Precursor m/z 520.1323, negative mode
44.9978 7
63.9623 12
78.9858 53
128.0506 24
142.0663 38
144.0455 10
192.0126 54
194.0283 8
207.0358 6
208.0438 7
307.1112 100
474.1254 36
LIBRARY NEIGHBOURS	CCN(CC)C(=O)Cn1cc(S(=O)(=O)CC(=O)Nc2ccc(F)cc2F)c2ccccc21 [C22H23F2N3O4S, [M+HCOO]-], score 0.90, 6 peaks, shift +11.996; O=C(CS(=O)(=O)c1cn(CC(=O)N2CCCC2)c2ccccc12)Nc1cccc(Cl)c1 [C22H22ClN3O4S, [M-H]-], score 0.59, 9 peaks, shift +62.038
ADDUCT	[M+HCOO]-
CANDIDATE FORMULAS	C18H29ClF3N3O2S2 (-0.2 ppm), C24H22ClN7S (-1.0 ppm), C23H26ClN3O4S (+1.8 ppm), C21H22FN5O5S (+3.2 ppm); 171 CHNOPSFCl formulas within 5 ppm
FORMULA	C23H26ClN3O4S
FRAGMENTS	474.1254 C23H25ClN3O4S-; 192.0126 C9H6NO2S-; 142.0663 C10H8N-; 128.0506 C9H6N-; 78.9858 CH3O2S-
GROUPS	amide, sulfone, benzene ring, indole, aryl chloride
SMILES	CCN(CC)C(=O)Cn1cc(S(=O)(=O)CC(=O)NCc2ccccc2Cl)c2ccccc21
INSTRUMENT	Orbitrap ID-X, MSn scans merged into one pseudo-MS2
COLLISION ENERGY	stepped or merged NCE 15/20/40/60
